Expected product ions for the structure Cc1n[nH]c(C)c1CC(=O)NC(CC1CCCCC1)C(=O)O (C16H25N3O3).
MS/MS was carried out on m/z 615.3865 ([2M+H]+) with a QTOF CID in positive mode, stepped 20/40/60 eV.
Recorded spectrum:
mz,intensity,formula
308.1979,999,C16H26N3O3+
137.0714,136,C7H9N2O+
262.1900,39,C15H24N3O+
109.0760,30,C6H9N2+
68.0492,25,C4H6N+
